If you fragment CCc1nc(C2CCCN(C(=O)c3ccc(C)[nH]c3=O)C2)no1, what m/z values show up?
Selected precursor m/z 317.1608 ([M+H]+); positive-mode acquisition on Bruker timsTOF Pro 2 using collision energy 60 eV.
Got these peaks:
[80.0495, 27], [83.0603, 2], [84.0566, 2], [108.0445, 46], [109.0762, 7],
[126.1031, 27], [136.0396, 100], [142.0737, 3], [153.1027, 2]
